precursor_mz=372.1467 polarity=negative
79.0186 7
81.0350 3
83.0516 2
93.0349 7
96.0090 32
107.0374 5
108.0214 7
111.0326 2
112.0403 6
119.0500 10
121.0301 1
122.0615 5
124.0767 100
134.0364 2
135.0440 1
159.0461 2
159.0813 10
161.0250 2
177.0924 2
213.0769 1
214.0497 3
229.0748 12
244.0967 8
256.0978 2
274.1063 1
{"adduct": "[M-H]-", "formula": "C20H23NO6", "fragments": "159.0813 C11H11O-; 124.0767 C7H10NO-; 122.0615 C7H8NO-; 119.0500 C8H7O-; 108.0214 C6H4O2-; 107.0374 C6H5NO-; 93.0349 C6H5O-; 79.0186 C5H3O-", "rdbe": "10", "smiles": "C1CCOc2ccc(CCC(=O)N(C)Cc3cc(C(=O)O)c(C)o3)cc2O1", "instrument": "Bruker timsTOF Pro 2", "collision_energy": "60 eV", "ccs": "195.8"}
